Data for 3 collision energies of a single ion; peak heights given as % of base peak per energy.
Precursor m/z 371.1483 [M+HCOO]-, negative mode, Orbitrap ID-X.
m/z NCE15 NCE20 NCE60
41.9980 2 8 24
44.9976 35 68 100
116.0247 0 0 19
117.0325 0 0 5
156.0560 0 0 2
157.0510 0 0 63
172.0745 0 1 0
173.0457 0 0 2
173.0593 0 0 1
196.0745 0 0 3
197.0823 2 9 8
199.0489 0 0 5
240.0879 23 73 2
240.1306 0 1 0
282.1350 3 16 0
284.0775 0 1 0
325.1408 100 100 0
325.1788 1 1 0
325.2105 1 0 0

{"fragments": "325.1408 C16H17N6O2-, 240.0879 C12H10N5O-, 116.0247 C6H2N3-, 41.9980 CNO-", "formula": "C16H18N6O2", "smiles": "CC(C)NC(=O)Cc1nnc2cc(-c3nc(C4CC4)no3)ccn12", "name": "2-[7-(3-CYCLOPROPYL-1,2,4-OXADIAZOL-5-YL)-[1,2,4]TRIAZOLO[4,3-A]PYRIDIN-3-YL]-N-(PROPAN-2-YL)ACETAMIDE"}
